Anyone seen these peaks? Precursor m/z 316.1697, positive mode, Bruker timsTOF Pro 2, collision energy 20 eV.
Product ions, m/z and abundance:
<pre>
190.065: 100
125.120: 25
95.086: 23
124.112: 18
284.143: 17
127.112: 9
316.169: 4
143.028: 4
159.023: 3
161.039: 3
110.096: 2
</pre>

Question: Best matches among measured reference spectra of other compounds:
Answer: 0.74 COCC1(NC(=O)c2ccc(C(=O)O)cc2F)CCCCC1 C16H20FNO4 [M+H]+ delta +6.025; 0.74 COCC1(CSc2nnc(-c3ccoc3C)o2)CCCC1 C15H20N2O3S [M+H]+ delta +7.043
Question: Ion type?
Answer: [M+H]+
Question: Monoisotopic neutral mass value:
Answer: 315.1617
Question: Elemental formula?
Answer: C14H25N3O3S
Question: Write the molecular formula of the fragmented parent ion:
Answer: C14H26N3O3S+
Question: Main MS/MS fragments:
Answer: 284.143 C13H22N3O2S+; 127.112 C8H15O+; 125.120 C8H15N+; 124.112 C8H14N+; 95.086 C7H11+
Question: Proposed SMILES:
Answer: COC1(C)CC(N(C)S(=O)(=O)c2cn(C)c(C)n2)C1(C)C
